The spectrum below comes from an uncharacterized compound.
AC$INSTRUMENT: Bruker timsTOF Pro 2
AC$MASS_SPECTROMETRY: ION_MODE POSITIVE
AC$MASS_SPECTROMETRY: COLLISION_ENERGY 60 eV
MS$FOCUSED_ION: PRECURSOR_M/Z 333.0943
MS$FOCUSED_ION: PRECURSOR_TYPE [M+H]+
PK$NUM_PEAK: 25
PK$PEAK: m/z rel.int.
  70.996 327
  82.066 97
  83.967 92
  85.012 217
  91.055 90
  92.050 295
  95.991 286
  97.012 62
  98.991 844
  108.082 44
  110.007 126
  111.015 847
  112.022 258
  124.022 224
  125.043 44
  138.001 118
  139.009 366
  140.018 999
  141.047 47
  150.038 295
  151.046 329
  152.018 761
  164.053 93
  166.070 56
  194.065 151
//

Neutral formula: C13H20N2O4S2
Structure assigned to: ethyl 5-methyl-2-[2-(1-methylcyclopropanesulfonamido)ethyl]-1,3-thiazole-4-carboxylate
Q: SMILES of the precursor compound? CCOC(=O)c1nc(CCNS(=O)(=O)C2(C)CC2)sc1C
